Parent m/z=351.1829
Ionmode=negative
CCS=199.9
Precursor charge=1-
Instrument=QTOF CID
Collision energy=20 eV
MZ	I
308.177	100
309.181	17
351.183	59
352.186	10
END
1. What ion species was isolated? [M-H]-
2. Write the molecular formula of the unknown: C20H24N4O2
3. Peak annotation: 308.177 C19H22N3O-
4. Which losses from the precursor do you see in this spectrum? CHNO (isocyanic acid) to 308.177
5. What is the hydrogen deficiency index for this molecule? 11
6. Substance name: {4-[3-methyl-4-(3-methylphenyl)piperazine-1-carbonyl]phenyl}urea
7. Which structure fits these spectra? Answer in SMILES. Cc1cccc(N2CCN(C(=O)c3ccc(NC(N)=O)cc3)CC2C)c1
